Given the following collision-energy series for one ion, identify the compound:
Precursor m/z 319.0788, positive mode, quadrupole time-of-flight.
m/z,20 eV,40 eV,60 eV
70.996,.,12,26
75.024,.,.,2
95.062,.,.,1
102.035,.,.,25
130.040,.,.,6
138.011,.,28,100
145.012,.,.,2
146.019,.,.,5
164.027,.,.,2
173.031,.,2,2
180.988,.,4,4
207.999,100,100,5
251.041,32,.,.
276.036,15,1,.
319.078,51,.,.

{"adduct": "[M+H]+", "formula": "C15H15ClN4S", "name": "{[2-(2-chlorophenyl)-1,3-thiazol-4-yl]methyl}[2-(1H-pyrazol-1-yl)ethyl]amine", "smiles": "Clc1ccccc1-c1nc(CNCCn2cccn2)cs1"}
